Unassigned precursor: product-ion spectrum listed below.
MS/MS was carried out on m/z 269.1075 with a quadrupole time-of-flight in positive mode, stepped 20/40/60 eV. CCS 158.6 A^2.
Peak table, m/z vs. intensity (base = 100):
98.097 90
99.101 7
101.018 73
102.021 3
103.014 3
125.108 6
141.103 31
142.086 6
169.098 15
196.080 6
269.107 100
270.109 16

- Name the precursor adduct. [M+H]+
- What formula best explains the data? C11H16N4O2S
- Best-matching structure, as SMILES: Cc1nnsc1C(=O)N1CCC(C)CC1C(N)=O
